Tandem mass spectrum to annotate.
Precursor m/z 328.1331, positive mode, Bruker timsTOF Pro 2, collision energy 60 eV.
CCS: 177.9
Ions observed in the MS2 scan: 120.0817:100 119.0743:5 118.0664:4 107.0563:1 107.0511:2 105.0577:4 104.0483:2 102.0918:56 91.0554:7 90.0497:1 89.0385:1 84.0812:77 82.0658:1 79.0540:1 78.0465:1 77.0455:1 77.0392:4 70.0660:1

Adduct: [M+H]+
Neutral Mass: 327.1253
Precursor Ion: C14H22N3O4S+
Fragments: 102.0918 C5H12NO+, 91.0554 C7H7+, 84.0812 C5H10N+
Diagnostic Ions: 91.0554 = benzyl/tropylium, 77.0392 = phenyl
Formula: C14H21N3O4S
Rdbe: 6
Groups: alcohol; sulfonamide; urea; benzene ring
Smiles: CNS(=O)(=O)c1ccc(CNC(=O)N(CCO)C2CC2)cc1
